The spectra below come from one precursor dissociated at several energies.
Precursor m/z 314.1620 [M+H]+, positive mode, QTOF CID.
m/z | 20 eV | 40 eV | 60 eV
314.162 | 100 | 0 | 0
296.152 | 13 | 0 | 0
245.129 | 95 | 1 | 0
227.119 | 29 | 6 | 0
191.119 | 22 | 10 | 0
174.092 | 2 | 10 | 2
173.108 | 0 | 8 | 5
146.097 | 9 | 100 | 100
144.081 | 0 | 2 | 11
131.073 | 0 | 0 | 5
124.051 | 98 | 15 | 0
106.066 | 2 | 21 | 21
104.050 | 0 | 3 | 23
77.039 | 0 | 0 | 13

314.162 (C16H20N5O2+) is most intense at low collision energy but is overtaken by 146.097 (C10H12N+) at high collision energy.
Fragments	296.152 C16H18N5O+; 245.129 C14H17N2O2+; 227.119 C14H15N2O+; 191.119 C11H15N2O+; 146.097 C10H12N+; 144.081 C10H10N+; 124.051 C5H6N3O+; 106.066 C7H8N+
Formula	C16H19N5O2
Smiles	O=C(CCn1cncn1)NC1CCCN(c2ccccc2)C1=O
